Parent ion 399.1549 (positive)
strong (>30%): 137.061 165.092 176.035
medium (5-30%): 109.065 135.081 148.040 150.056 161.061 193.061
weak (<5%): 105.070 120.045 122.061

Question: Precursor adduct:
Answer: [M+H]+
Question: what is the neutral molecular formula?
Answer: C21H22N2O6
Question: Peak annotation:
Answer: 193.061 C9H9N2O3+; 176.035 C9H6NO3+; 165.092 C10H13O2+; 161.061 C10H9O2+; 150.056 C8H8NO2+; 148.040 C8H6NO2+; 135.081 C9H11O+; 109.065 C7H9O+
Question: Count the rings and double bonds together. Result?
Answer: 12
Question: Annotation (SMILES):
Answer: CCOC(=O)CC(NC(=O)c1ccc2c(c1)OCC(=O)N2)c1cccc(OC)c1
Question: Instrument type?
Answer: Bruker timsTOF Pro 2
Question: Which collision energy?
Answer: 40 eV
Question: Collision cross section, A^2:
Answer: 202.7
